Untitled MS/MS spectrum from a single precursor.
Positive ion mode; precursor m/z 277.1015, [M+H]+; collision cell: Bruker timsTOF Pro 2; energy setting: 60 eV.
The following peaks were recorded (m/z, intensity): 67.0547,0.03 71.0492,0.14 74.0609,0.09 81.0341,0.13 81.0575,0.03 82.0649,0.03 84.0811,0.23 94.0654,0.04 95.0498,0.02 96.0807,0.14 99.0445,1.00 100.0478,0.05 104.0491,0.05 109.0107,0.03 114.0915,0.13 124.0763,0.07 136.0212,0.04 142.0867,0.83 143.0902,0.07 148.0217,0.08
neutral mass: 276.0932
formula: C14H16N2O2S
rdbe: 8
groups: carboxylic acid; tertiary amine; benzene ring; piperidine; thiazole
smiles: c1ccc2sc(CN3CCCC(C(=O)O)C3)nc2c1
